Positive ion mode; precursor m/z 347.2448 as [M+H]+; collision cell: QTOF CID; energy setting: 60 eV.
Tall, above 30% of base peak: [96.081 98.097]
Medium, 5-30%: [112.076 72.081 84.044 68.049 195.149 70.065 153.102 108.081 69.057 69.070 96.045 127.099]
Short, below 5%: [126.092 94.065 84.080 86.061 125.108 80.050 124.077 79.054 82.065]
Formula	C19H30N4O2
Smiles	CC(C)N1CCC(N2CCC(Oc3ccnc(CN(C)C)c3)C2)C1=O
